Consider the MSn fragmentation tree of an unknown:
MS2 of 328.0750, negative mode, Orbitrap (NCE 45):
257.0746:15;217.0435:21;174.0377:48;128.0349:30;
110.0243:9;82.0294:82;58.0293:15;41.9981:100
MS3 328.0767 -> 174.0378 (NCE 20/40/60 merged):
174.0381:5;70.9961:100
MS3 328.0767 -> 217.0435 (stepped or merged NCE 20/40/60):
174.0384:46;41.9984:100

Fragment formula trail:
C16H14N3O3S- -(C6H6N2O3)-> C10H8NS-
C16H14N3O3S- -(C5H5NO2)-> C11H9N2OS-
- Adduct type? [M-H]-
- what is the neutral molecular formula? C16H15N3O3S
- SMILES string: Cc1csc(-c2cccc(C(=O)NC3CCC(=O)NC3=O)c2)n1
